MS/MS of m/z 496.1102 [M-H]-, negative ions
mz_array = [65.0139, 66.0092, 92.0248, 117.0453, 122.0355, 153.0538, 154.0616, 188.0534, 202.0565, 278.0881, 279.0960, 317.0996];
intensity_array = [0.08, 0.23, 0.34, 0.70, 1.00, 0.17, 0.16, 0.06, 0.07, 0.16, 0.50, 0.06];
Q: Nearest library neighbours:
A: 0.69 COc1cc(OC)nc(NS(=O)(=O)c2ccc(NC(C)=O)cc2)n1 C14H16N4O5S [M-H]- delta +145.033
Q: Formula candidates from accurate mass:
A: C21H14F3N9O3 (+0.6 ppm), C14H26ClF6N3O5S (-2.2 ppm), C23H23N5O4S2 (-3.4 ppm), C17H22F3N5O7S (-3.5 ppm); 213 CHNOPSFCl formulas within 5 ppm
Q: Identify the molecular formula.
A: C23H23N5O4S2
Q: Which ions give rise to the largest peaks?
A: 279.0960 C17H15N2S-, 154.0616 C6H8N3O2-, 122.0355 C5H4N3O-, 92.0248 C4H2N3-
Q: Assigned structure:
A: CCc1ccc(-c2csc(Nc3ccc(S(=O)(=O)Nc4cc(OC)nc(OC)n4)cc3)n2)cc1
Q: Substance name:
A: N-(2,6-dimethoxypyrimidin-4-yl)-4-{[4-(4-ethylphenyl)-1,3-thiazol-2-yl]amino}benzenesulfonamide
Q: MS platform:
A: Orbitrap ID-X
Q: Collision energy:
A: 60% (normalized)
